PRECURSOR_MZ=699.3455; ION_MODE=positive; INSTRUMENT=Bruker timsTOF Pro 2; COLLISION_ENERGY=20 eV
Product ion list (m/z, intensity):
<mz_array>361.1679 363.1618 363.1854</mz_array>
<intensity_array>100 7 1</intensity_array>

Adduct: [2M+Na]+
Formula: C16H26N4O2S
